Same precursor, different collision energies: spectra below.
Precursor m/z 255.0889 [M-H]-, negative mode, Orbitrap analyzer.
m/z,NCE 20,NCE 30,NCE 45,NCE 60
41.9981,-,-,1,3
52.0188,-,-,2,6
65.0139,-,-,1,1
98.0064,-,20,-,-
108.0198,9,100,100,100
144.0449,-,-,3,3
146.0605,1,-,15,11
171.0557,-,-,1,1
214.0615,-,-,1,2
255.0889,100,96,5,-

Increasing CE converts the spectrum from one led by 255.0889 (C13H11N4O2-) to one led by 108.0198 (C4H2N3O-).
1. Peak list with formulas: 146.0605 C9H8NO-, 108.0198 C4H2N3O-
2. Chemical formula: C13H12N4O2
3. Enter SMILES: O=C1CCc2cc(C(=O)Nc3ccn[nH]3)ccc2N1
